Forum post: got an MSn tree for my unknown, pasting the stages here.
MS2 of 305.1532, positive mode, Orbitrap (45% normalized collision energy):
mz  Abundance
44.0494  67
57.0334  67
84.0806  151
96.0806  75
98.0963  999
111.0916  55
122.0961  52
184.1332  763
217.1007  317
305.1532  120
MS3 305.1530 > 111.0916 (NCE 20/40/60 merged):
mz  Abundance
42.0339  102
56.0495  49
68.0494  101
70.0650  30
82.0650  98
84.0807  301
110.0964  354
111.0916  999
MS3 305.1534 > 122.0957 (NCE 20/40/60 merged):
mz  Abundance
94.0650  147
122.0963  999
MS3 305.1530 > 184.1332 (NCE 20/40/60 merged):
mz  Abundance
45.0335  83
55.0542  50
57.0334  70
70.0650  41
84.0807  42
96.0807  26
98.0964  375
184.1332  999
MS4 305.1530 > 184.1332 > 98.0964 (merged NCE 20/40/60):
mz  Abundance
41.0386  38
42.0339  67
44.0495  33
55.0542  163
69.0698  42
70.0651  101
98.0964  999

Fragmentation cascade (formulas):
C13H25N2O4S+ -(C7H14O4S)-> C6H11N2+
C13H25N2O4S+ -(C5H13NO4S)-> C8H12N+
C13H25N2O4S+ -(C3H7NO2S)-> C10H18NO2+ -(C4H6O2)-> C6H12N+
1. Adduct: [M+H]+
2. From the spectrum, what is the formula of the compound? C13H24N2O4S
3. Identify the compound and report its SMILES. N(C1CCCN(CC2COCCO2)C1)S(=O)(=O)C1CC1
